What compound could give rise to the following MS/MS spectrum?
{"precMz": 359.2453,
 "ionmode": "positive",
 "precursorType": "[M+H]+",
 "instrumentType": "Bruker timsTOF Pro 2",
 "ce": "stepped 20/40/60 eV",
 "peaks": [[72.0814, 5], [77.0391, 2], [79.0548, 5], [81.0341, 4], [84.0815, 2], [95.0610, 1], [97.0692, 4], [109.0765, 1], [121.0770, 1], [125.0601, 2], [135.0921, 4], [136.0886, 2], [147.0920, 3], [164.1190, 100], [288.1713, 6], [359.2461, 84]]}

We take [M+H]+, so the intact neutral weighs 359.2453 - 1.0073 = 358.2380 Da.
10 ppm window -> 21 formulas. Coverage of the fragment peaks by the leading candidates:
C13H30N10S +1.3 ppm, 91%
C20H30N4O2 +3.2 ppm, 96%
C15H31ClN8 +5.6 ppm, 91%
C13H27FN10O +7.5 ppm, 91%
Chosen: C20H30N4O2. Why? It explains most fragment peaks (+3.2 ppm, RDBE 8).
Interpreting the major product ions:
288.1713 C16H22N3O2+, loss of pyrrolidine (C4H9N)
164.1190 C9H14N3+, loss of C11H17NO2
135.0921 C8H11N2+, loss of C12H20N2O2
79.0548 C6H7+, loss of C14H24N4O2
72.0814 C4H10N+, loss of C16H21N3O2
Likely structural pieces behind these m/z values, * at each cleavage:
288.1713 *Cc1cn[nH]c1C1CCCN(C(=O)C2CC3CCC2O3)C1
72.0814 *N1CCCC1
With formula C20H30N4O2, the structure that explains the spectrum is O=C(C1CC2CCC1O2)N1CCCC(c2[nH]ncc2CN2CCCC2)C1.
Can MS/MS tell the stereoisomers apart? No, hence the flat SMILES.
